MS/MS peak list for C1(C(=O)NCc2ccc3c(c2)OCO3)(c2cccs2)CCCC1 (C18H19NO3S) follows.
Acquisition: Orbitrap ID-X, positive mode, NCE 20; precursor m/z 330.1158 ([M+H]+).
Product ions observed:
m/z, intensity (%), assignment
135.044, 100, C8H7O2+
151.057, 69, C9H11S+
208.079, 25, C11H14NOS+
330.116, 6, C18H20NO3S+
